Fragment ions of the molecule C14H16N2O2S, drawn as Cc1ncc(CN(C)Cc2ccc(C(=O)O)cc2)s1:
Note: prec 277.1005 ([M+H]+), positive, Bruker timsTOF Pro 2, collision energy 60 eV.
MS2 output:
(70.996, 38)
(77.039, 2) (C6H5+)
(79.055, 5) (C6H7+)
(85.012, 4)
(86.097, 4)
(103.054, 3) (C8H7+)
(107.050, 15) (C7H7O+)
(112.022, 100) (C5H6NS+)
(117.058, 2) (C8H7N+)
(120.082, 7) (C8H10N+)
(130.065, 5) (C9H8N+)
(146.085, 2)
(147.093, 3)
Ion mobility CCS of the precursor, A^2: 167.5
